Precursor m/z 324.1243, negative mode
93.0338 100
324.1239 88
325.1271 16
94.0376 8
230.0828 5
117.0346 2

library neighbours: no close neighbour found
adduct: [M-H]-
neutral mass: 325.1314
formula: C19H19NO4
smiles: O=C(O)c1cccc(CC(=O)N2CCC(Oc3ccccc3)C2)c1
name: 3-[2-oxo-2-(3-phenoxypyrrolidin-1-yl)ethyl]benzoic acid
instrument: Bruker timsTOF Pro 2
collision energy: stepped 20/40/60 eV
ccs: 186.8
